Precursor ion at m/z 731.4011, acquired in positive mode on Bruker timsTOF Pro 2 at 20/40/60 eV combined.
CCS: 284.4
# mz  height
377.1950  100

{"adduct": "[2M+Na]+", "formula": "C20H26N4O2", "fragments": "377.1950 C20H26N4NaO2+"}
